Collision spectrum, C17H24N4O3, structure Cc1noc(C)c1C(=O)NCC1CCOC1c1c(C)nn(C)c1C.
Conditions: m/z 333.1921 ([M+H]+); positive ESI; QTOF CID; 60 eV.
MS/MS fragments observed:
Peak | mass | rel_int | annotation
:--- | :--- | :--- | :---
1 | 181.1342 | 13 | C10H17N2O+
2 | 165.1393 | 7 | C10H17N2+
3 | 163.1240 | 12 | C10H15N2+
4 | 160.0996 | 4 | C10H12N2+
5 | 151.1233 | 22 | C9H15N2+
6 | 149.1085 | 25 | C9H13N2+
7 | 148.0980 | 6 | 
8 | 147.0921 | 11 | C9H11N2+
9 | 139.0870 | 7 | C7H11N2O+
10 | 135.0923 | 39 | C8H11N2+
11 | 124.0399 | 46 | C6H6NO2+
12 | 123.0919 | 37 | C7H11N2+
13 | 122.0968 | 4 | 
14 | 111.0921 | 54 | C6H11N2+
15 | 109.0766 | 24 | C6H9N2+
16 | 108.0817 | 10 | C7H10N+
17 | 94.0659 | 8 | C6H8N+
18 | 83.0500 | 89 | C5H7O+
19 | 82.0664 | 8 | C5H8N+
20 | 82.0296 | 100 | C4H4NO+
CCS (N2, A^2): 178.7
